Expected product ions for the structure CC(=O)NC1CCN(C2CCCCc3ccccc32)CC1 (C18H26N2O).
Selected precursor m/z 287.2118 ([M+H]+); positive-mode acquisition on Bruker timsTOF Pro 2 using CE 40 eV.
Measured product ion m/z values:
MODERATE (5 to 30%): 84.082,91.055,105.071,130.079,143.087,143.119. MAJOR (over 30%): 117.071,145.102.
CCS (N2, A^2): 167.9
